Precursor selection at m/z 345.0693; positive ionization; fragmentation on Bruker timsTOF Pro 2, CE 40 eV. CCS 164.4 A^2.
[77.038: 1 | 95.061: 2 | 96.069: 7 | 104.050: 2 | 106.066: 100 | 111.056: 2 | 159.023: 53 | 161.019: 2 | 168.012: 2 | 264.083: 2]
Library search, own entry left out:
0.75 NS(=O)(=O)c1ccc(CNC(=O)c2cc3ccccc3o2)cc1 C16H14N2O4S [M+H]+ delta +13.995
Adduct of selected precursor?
[M+H]+
Formula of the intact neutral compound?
C12H16N4O4S2
Annotate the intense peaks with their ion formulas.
159.023 C5H7N2O2S+, 106.066 C7H8N+, 96.069 C5H8N2+
Tentative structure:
Cc1n[nH]c(C)c1S(=O)(=O)Nc1ccc(CS(N)(=O)=O)cc1
